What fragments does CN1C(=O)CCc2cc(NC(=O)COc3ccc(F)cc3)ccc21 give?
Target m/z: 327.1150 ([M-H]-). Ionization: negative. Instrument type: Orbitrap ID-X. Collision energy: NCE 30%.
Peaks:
111.0246  83
175.0869  4 (C10H11N2O-)
176.0709  20 (C10H10NO2-)
269.1087  100 (C16H14FN2O-)
327.1142  14 (C18H16FN2O3-)
